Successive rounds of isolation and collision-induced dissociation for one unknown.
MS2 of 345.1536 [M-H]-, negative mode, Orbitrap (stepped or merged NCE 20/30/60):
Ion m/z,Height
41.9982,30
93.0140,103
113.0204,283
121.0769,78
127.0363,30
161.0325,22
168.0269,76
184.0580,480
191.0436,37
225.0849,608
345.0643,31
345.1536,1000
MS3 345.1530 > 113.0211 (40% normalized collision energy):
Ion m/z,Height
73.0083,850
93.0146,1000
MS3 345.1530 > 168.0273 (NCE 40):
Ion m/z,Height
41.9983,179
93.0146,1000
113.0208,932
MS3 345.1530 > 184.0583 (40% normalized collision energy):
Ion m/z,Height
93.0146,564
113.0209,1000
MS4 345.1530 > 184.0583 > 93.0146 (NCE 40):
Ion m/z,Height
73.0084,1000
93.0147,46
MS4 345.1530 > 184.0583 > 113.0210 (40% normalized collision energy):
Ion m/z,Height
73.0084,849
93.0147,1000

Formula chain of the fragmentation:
C18H19F2N4O- -(C12H16N4O)-> C6H3F2-
C18H19F2N4O- -(C10H15N3)-> C8H4F2NO-
C18H19F2N4O- -(C9H11N3)-> C9H8F2NO- -(C3H6FNO)-> C6H2F-
C18H19F2N4O- -(C9H11N3)-> C9H8F2NO- -(C3H5NO)-> C6H3F2-
Chemical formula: C18H20F2N4O. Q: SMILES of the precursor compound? Fc1cc(F)cc(CNC(=O)CN2CCn3nc(C4CC4)cc3C2)c1.
